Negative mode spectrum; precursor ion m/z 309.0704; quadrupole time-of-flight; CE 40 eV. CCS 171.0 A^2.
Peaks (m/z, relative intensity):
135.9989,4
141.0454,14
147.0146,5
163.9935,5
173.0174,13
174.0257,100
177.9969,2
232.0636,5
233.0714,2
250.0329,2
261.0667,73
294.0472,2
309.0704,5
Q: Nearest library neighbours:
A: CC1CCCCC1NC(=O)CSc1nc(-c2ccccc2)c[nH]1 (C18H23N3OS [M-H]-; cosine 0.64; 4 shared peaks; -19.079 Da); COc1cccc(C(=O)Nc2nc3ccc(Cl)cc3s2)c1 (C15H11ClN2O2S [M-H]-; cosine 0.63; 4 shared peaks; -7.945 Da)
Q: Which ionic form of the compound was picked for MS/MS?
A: [M-H]-
Q: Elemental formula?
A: C17H14N2O2S
Q: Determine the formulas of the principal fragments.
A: 174.0257 C9H6N2S-; 173.0174 C9H5N2S-
Q: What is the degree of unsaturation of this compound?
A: 12
Q: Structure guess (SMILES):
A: c1cc(OC)cc(C(=O)Nc2scnc2-c2ccccc2)c1
Q: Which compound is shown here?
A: 3-methoxy-N-(4-phenyl-1,3-thiazol-5-yl)benzamide
